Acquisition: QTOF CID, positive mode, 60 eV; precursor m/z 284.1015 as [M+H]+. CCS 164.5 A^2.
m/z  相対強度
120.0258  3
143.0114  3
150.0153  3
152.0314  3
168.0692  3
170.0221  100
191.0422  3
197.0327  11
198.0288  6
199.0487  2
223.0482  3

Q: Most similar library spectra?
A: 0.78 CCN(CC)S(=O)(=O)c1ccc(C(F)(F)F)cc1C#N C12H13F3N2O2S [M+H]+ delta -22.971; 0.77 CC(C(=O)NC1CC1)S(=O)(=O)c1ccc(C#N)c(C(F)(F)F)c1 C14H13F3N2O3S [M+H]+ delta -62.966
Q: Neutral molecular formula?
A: C13H12F3N3O
Q: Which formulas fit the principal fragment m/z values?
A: 197.0327 C9H4F3N2+, 170.0221 C8H3F3N+, 150.0153 C8H2F2N+
Q: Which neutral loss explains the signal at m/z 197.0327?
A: C4H9NO
Q: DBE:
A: 8
Q: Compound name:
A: 1-[4-cyano-3-(trifluoromethyl)phenyl]pyrrolidine-3-carboxamide
Q: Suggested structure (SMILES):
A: N#Cc1ccc(N2CCC(C(N)=O)C2)cc1C(F)(F)F
